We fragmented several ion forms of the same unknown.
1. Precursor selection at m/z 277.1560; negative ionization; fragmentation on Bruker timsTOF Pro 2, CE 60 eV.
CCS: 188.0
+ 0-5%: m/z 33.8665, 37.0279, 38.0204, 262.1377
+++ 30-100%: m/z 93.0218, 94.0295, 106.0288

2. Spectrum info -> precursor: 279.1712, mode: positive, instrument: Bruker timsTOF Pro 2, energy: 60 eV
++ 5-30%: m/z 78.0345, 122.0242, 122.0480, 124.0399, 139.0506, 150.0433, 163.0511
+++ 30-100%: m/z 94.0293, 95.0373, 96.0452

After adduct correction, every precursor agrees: 278.1633 from 277.1560 as [M-H]-; 278.1639 from 279.1712 as [M+H]+.
Formula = C15H22N2O3
Fragments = from the [M-H]- precursor, 106.0288 C6H4NO-; 94.0295 C5H4NO-; 93.0218 C5H3NO-
Smiles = CCC1(CC)C(NC(=O)c2cncc(O)c2)CC1OC
